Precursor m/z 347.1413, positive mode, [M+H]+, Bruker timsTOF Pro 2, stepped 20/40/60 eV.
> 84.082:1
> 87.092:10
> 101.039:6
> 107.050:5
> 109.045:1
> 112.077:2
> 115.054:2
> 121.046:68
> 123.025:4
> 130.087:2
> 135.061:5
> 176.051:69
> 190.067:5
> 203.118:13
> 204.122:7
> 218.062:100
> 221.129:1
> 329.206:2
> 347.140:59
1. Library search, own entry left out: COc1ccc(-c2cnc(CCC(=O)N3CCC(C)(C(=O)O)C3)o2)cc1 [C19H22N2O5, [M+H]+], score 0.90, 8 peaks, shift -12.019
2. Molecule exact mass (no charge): 346.1329
3. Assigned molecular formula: C18H19FN2O4
4. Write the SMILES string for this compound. c1cc(-c2cnc(CCC(=O)N3CCC(C(=O)O)CC3)o2)ccc1F
